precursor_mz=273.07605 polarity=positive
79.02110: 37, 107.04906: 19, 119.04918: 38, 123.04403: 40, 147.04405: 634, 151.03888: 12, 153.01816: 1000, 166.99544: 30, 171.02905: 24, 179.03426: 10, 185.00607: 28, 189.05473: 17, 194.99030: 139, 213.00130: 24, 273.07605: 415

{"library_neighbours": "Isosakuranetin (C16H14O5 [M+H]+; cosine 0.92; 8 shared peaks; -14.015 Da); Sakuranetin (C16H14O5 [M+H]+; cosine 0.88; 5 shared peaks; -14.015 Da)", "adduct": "[M+H]+", "neutral_mass": "272.0685", "formula": "C15H12O5", "fragments": "153.01816 C7H5O4+; 147.04405 C9H7O2+; 119.04918 C8H7O+", "class": "Phenylpropanoids and polyketides > Linear 1,3-diarylpropanoids", "np_class": "Shikimates and Phenylpropanoids; Flavonoids", "smiles": "c1cc(C=CC(=O)c2c(O)cc(O)cc2O)ccc1O", "name": "naringenin chalcone", "reported_from": "Streptomyces venezuelae, Salvia xalapensis, Salvia leucantha, Populus tristis and 9 more", "instrument": "Orbitrap ID-X", "collision_energy": "NCE 30"}
